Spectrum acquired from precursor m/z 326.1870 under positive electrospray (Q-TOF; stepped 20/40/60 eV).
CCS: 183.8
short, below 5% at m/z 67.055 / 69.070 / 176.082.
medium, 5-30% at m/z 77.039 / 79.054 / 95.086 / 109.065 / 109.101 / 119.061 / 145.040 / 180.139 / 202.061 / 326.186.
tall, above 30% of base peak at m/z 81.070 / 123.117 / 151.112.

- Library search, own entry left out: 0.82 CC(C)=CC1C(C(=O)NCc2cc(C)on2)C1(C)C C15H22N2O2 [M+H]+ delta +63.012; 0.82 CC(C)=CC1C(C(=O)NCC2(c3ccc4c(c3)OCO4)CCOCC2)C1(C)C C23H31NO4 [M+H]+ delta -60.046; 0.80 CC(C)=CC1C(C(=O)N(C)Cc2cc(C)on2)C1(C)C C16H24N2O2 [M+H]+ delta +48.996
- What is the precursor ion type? [M+H]+
- Neutral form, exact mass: 325.1790
- What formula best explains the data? C19H23N3O2
- Fragment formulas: 151.112 C10H15O+; 123.117 C9H15+; 81.070 C6H9+
- Structure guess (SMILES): c1cccc(-c2noc(CNC(=O)C3C(C=C(C)C)C3(C)C)n2)c1
